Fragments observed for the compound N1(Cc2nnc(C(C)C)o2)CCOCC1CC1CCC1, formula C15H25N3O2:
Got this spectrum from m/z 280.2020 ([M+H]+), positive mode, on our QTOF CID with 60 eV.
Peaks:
70.066	183
72.081	99
100.076	999
CCS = 172.1
